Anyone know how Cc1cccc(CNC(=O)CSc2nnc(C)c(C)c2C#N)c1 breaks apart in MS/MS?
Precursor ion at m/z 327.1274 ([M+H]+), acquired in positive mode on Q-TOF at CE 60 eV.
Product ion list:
m/z (Th) | I | label
---: | ---: | ---:
134.0726 | 100 | C7H8N3+
178.0436 | 62 | C8H8N3S+
105.0712 | 50 | C8H9+
151.0328 | 30 | C7H7N2S+
77.0394 | 25 | C6H5+
123.0268 | 15 | 
107.0607 | 15 | C6H7N2+
103.0540 | 13 | C8H7+
93.0450 | 12 | 
94.0520 | 11 | 
91.0419 | 11 | C6H5N+
178.0762 | 8 | 
